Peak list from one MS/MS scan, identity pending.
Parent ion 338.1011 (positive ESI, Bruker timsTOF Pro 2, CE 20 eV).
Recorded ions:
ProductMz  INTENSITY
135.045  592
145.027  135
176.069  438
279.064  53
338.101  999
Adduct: [M+H]+
Formula: C17H14F3NO3
Groups: amide; benzene ring; aryl fluoride
Name: 2-(1,3-dioxaindan-5-yl)-N-methyl-N-[(3,4,5-trifluorophenyl)methyl]acetamide
Smiles: CN(Cc1cc(F)c(F)c(F)c1)C(=O)Cc1ccc2c(c1)OCO2
